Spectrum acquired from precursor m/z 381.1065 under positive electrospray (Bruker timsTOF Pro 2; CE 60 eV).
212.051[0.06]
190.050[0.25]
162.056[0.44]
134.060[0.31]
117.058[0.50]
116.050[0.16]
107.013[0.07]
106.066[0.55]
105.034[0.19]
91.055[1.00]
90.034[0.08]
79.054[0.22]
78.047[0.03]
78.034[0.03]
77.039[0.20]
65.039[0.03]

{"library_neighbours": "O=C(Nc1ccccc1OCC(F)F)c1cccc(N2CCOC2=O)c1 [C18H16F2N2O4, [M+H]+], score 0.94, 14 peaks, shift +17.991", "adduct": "[M+H]+", "candidate_formulas": "C11H24O12S (+1.0 ppm), C18H15F3N2O4 (+2.2 ppm), C18H18ClF5O (+6.8 ppm); 166 CHNOPSFCl formulas within 10 ppm", "formula": "C18H15F3N2O4", "fragments": "134.060 C8H8NO+; 117.058 C8H7N+; 116.050 C8H6N+; 106.066 C7H8N+; 105.034 C7H5O+; 90.034 C6H4N+; 79.054 C6H7+; 77.039 C6H5+", "diagnostic_ions": "105.034 = benzoyl; 77.039 = phenyl", "name": "N-[2-(2,2-difluoroethoxy)-4-fluorophenyl]-3-(2-oxo-1,3-oxazolidin-3-yl)benzamide", "smiles": "O=C(Nc1ccc(F)cc1OCC(F)F)c1cccc(N2CCOC2=O)c1"}
